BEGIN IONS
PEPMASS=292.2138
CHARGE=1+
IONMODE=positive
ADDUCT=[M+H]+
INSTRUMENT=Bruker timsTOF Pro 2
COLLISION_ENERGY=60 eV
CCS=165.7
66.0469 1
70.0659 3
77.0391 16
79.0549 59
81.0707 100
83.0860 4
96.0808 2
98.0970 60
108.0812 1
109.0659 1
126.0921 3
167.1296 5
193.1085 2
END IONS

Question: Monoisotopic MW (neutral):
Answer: 291.2059
Question: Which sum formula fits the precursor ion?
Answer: C15H26N5O+
Question: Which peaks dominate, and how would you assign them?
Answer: 98.0970 C6H12N+; 81.0707 C6H9+; 79.0549 C6H7+
Question: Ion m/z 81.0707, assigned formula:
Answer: C6H9+
Question: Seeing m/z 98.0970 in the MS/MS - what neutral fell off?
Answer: C9H14N4O
Question: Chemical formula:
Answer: C15H25N5O
Question: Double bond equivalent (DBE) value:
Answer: 6
Question: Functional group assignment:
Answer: amide; primary amine; piperidine
Question: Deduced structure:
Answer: NC1CCCC(C(=O)N2CCCC(Cn3cncn3)C2)C1
